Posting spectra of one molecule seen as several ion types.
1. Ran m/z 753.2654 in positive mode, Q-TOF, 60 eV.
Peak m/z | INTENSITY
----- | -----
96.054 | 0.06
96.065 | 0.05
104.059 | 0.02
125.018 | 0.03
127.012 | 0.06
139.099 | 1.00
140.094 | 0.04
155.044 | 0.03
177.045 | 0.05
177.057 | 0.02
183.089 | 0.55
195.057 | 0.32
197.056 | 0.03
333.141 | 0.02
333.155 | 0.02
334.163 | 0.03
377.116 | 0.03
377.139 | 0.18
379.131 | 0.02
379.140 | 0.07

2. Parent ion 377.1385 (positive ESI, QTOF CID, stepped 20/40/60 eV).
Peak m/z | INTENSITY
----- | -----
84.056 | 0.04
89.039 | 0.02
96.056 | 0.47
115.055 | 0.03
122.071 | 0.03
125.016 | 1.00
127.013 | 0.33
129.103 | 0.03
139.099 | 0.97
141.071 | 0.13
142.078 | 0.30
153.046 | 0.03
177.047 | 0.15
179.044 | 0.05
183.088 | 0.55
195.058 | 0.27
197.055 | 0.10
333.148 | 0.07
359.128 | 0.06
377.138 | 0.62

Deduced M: 376.1291 from 753.2654 as [2M+H]+, 376.1312 from 377.1385 as [M+H]+.
Give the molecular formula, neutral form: C18H21ClN4O3. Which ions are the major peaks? from the [M+H]+ precursor, 183.088 C7H11N4O2+; 142.078 C11H10+; 139.099 C6H11N4+; 125.016 C7H6Cl+; 96.056 C4H6N3+. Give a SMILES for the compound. Cc1nnc2n1CC(C(=O)O)N(C(=O)CC(C)Cc1ccc(Cl)cc1)C2.
